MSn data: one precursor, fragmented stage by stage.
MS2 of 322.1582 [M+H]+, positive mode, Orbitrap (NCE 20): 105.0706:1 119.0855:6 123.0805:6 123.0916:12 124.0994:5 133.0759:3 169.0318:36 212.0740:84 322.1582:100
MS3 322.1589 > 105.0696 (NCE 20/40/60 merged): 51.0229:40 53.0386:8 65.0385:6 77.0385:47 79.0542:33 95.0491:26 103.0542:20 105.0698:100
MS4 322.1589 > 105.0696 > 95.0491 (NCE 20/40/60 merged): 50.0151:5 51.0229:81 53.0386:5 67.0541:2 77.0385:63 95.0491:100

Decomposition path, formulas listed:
C16H24N3O2S+ -(C8H15N3O2S)-> C8H9+
Question: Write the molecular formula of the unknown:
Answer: C16H23N3O2S
Question: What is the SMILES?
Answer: N(C)(Cc1c(C)nn(C)c1C)S(=O)(=O)c1cc(C)ccc1C
Question: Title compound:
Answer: N,2,5-trimethyl-N-[(1,3,5-trimethyl-1H-pyrazol-4-yl)methyl]benzenesulfonamide
